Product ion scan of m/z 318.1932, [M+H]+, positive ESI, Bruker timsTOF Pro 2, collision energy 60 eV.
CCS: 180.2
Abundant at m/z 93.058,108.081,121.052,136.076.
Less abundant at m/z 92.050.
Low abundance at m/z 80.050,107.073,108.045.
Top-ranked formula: C16H23N5O2. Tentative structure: CCc1c(C(=O)NCC2CC(c3nnc[nH]3)CC2O)ccn1C.
